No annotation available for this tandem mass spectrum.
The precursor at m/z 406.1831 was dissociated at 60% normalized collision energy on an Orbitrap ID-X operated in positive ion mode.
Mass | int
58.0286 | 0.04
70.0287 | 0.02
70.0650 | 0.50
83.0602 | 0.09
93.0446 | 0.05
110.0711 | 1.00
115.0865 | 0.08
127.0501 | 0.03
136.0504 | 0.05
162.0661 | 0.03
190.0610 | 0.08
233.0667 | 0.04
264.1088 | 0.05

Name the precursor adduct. [M+H]+
Which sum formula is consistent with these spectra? C17H23N7O5
Annotated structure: CN1C(=O)CC(C(=O)NC(Cc2cnc[nH]2)C(=O)N2CCCC2C(N)=O)NC1=O
Which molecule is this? Taltirelin
